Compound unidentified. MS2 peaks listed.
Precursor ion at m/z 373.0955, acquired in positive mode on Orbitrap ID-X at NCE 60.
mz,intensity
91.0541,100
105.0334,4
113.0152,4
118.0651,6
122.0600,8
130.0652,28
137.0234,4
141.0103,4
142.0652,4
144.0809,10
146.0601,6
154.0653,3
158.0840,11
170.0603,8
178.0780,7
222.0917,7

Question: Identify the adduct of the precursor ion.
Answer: [M+H]+
Question: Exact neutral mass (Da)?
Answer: 372.0877
Question: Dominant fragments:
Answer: 158.0840 C10H10N2+, 130.0652 C9H8N+, 91.0541 C7H7+
Question: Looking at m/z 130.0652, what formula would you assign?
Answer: C9H8N+
Question: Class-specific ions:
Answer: 130.0652 = indolylmethyl (quinolinium)
Question: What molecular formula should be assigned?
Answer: C19H17ClN2O4
Question: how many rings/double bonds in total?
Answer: 12
Question: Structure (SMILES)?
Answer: O=C(COc1ccc(Cl)cc1)NC(Cc1c[nH]c2ccccc12)C(=O)O
